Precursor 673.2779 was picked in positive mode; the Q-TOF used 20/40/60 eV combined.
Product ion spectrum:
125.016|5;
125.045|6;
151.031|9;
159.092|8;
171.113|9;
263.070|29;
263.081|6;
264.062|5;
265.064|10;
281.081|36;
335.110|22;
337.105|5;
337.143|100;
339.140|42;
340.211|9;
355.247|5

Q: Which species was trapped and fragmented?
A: [2M+H]+
Q: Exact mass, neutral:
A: 336.1353
Q: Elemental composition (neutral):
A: C16H21ClN4O2
Q: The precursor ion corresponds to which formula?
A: C32H43Cl2N8O4+
Q: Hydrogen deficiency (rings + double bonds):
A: 8
Q: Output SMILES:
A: c1cccc(C(CO)CNC(=O)c2ncn(C(C)(C)C)n2)c1Cl
